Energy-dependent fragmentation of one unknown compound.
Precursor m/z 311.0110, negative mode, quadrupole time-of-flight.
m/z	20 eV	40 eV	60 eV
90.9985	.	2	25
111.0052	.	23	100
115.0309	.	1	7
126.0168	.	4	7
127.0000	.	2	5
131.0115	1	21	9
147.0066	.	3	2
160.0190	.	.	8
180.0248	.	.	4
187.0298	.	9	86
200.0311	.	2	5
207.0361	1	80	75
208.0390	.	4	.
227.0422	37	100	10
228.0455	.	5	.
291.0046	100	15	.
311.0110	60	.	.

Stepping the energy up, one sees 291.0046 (C13H5F2N2O2S-) lose its lead to 111.0052 (C6HF2-).
Adduct	[M-H]-
Formula	C13H7F3N2O2S
Smiles	N#Cc1cccc(NS(=O)(=O)c2c(F)cc(F)cc2F)c1
Name	N-(3-cyanophenyl)-2,4,6-trifluorobenzene-1-sulfonamide
